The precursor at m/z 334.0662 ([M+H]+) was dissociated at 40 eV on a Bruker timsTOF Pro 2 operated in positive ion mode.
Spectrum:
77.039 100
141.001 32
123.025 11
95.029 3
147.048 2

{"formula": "C15H12FN3O3S", "groups": "sulfonamide; benzene ring; aryl fluoride", "smiles": "O=S(=O)(NCc1noc(-c2cccc(F)c2)n1)c1ccccc1"}
